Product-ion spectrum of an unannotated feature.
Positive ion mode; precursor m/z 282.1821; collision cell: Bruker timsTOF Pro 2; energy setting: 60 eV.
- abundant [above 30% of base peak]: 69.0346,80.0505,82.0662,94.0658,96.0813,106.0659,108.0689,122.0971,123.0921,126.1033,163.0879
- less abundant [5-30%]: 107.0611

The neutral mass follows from [M+H]+ as 282.1821 - 1.0073 = 281.1748 Da.
The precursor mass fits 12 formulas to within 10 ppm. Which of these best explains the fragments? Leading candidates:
C14H23N3O3 +3.1 ppm, 100%
C12H20FN7 -5.7 ppm, 84%
C8H24N7O2P +6.8 ppm, 53%
The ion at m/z 163.0879 discriminates the candidates: C14H23N3O3 gives C9H11N2O+, while C12H20FN7 offers no subformula.
Preferred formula C14H23N3O3 -- +3.1 ppm, RDBE 5, strongest fragment support.
Product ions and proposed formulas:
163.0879 C9H11N2O+, loss of C5H13NO2
126.1033 C6H12N3+, loss of C8H12O3
123.0921 C7H11N2+, loss of C7H13NO3
122.0971 C8H12N+, loss of C6H12N2O3
108.0689 C6H8N2+, loss of C8H16NO3
96.0813 C6H10N+, loss of C8H14N2O3
94.0658 C6H8N+, loss of C8H16N2O3
82.0662 C5H8N+, loss of C9H16N2O3
80.0505 C5H6N+, loss of C9H18N2O3
Which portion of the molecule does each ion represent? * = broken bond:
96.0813 *CN1CCC(*)CC1
94.0658 *CN1CCC(*)CC1
82.0662 *C1CCN(*)CC1
80.0505 *C1CCN(*)CC1
With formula C14H23N3O3, the structure that explains the spectrum is COCC(O)CN1CCC(c2noc(C3CC3)n2)CC1.
